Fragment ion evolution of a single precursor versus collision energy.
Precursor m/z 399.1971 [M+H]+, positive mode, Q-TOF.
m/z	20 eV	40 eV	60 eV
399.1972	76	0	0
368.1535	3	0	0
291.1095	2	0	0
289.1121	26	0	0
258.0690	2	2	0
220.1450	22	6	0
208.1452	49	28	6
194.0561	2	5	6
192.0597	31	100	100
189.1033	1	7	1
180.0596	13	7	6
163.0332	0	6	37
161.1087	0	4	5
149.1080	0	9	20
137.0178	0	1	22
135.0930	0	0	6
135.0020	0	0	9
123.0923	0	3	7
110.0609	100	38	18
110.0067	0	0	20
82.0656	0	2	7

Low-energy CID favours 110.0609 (C6H8NO+), whereas high-energy CID favours 192.0597 (C9H10N3S+).
Fragments: 289.1121 C14H17N4OS+, 220.1450 C12H18N3O+, 208.1452 C11H18N3O+, 192.0597 C9H10N3S+, 180.0596 C8H10N3S+, 163.0332 C8H7N2S+, 149.1080 C9H13N2+, 137.0178 C6H5N2S+
Formula: C20H26N6OS
Smiles: CCc1nc(NCC2CC(=O)N(C)C2c2c(C)nn(C)c2C)c2ccsc2n1
